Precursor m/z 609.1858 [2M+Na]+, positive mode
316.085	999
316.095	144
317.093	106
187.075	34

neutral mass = 293.0976
formula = C14H13F2N3O2
precursor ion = C28H26F4N6NaO4+
instrument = Bruker timsTOF Pro 2
collision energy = 40 eV
ccs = 253.5
